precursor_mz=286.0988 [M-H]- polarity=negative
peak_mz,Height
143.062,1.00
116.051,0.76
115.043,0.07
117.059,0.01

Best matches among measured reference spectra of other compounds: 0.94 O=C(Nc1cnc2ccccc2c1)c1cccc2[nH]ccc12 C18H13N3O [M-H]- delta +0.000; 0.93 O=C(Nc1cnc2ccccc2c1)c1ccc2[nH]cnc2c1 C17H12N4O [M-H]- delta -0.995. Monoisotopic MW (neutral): 287.1059. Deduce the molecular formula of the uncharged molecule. C18H13N3O. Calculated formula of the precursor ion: C18H12N3O-. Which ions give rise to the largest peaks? 143.062 C9H7N2-, 116.051 C8H6N-, 115.043 C8H5N-. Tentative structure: O=C(Nc1ccc2ncccc2c1)c1cccc2[nH]ccc12. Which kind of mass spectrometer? Bruker timsTOF Pro 2. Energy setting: 60 eV. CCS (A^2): 169.6.
